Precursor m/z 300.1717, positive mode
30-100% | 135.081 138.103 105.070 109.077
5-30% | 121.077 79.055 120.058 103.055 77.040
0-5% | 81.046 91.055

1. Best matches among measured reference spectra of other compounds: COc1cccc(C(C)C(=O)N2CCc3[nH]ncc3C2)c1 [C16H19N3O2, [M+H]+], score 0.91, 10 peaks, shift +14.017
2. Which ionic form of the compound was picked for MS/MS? [M+H]+
3. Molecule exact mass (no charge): 299.1634
4. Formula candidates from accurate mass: C12H24F3N3S (+0.4 ppm), C8H23FN7O2P (+3.1 ppm), C17H21N3O2 (+3.5 ppm), C12H27FNO4P (-5.8 ppm), C13H27ClFNO3 (-6.4 ppm); 22 CHNOPSFCl formulas within 10 ppm
5. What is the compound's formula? C17H21N3O2
6. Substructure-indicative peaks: 91.055 = benzyl/tropylium; 77.040 = phenyl
7. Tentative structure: COc1cccc(C(C)C(=O)N2CCC(c3ccn[nH]3)C2)c1
8. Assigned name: 2-(3-methoxyphenyl)-1-[3-(1H-pyrazol-5-yl)pyrrolidin-1-yl]propan-1-one
9. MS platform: Bruker timsTOF Pro 2
10. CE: 40 eV
11. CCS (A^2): 169.6
